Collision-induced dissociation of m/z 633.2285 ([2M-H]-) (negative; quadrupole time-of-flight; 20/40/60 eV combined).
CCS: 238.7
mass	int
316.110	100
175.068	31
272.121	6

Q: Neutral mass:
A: 317.1176
Q: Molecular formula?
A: C16H16FN3O3
Q: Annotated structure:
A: Cc1cn(-c2ccc(F)cc2)nc1C(=O)NC(C(=O)O)C1CC1
